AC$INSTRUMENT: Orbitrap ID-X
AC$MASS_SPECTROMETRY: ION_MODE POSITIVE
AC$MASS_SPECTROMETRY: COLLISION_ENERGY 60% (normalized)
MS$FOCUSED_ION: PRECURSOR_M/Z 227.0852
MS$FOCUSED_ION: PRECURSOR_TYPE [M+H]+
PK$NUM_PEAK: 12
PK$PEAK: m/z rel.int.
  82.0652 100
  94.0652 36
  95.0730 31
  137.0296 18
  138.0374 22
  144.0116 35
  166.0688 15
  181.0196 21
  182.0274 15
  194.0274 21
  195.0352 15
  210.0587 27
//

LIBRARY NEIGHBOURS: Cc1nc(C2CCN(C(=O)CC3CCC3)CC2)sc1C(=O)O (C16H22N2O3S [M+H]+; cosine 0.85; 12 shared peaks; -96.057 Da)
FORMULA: C10H14N2O2S
FRAGMENTS: 210.0587 C10H12NO2S+; 144.0116 C5H6NO2S+; 82.0652 C5H8N+
SMILES: Cc1nc(C2CCNCC2)sc1C(=O)O
